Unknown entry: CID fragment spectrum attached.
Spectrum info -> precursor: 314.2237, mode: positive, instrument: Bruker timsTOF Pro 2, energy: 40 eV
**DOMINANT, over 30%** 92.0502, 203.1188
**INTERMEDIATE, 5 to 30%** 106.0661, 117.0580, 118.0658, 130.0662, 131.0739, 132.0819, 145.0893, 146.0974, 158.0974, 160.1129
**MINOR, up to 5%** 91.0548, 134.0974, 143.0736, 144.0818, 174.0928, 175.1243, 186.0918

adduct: [M+H]+
neutral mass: 313.2154
precursor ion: C19H28N3O+
fragments: 203.1188 C12H15N2O+; 160.1129 C11H14N+; 146.0974 C10H12N+; 132.0819 C9H10N+; 92.0502 C6H6N+
formula: C19H27N3O
rdbe: 8
groups: urea, pyridine, piperidine
smiles: c1(CC2CCN(C(=O)NC3CC3C3CCC3)CC2)cccnc1
name: rac-N-[(1R,2S)-2-cyclobutylcyclopropyl]-4-[(pyridin-3-yl)methyl]piperidine-1-carboxamide
